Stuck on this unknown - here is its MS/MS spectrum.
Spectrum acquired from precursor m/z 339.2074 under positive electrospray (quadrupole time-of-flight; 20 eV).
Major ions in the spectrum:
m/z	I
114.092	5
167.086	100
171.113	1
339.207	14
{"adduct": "[M+H]+", "formula": "C21H26N2O2", "smiles": "CN(C(=O)CN1CCCC(O)C1)C(c1ccccc1)c1ccccc1", "name": "N-(diphenylmethyl)-2-(3-hydroxypiperidin-1-yl)-N-methylacetamide"}
